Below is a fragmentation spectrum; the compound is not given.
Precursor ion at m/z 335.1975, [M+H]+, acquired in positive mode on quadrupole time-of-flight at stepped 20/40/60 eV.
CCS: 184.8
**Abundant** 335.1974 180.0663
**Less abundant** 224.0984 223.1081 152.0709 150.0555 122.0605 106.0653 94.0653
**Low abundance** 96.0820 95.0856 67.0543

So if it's [M+H]+, the molecule itself is 335.1975 - 1.0073 = 334.1902 Da.
Neutral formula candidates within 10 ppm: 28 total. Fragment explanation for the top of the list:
C11H26N8O2S +0.8 ppm, 70%
C18H26N2O4 +2.9 ppm, 88%
C16H28F2N2OS +3.5 ppm, 81%
C13H27ClN6O2 +5.5 ppm, 63%
Result: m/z 150.0555 explained (C8H8NO2+, C18H26N2O4); not explained (C16H28F2N2OS).
The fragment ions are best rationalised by C18H26N2O4 (delta +2.9 ppm, RDBE 7).
Identify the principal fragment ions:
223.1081 C11H15N2O3+, loss of C7H12O
180.0663 C9H10NO3+, loss of C9H17NO
152.0709 C8H10NO2+, loss of C10H17NO2
150.0555 C8H8NO2+, loss of C10H19NO2
94.0653 C6H8N+, loss of C12H19NO4
Substructure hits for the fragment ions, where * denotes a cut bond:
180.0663 *C(=O)c1coc(C2CCOCC2)n1
152.0709 *c1coc(C2CCOCC2)n1
150.0555 *c1coc(C2CCOCC2)n1
The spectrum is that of 6-cyclobutyl-4-[2-(oxan-4-yl)-1,3-oxazole-4-carbonyl]-1,4-oxazepane, C18H26N2O4, SMILES O=C(c1coc(C2CCOCC2)n1)N1CCOCC(C2CCC2)C1.
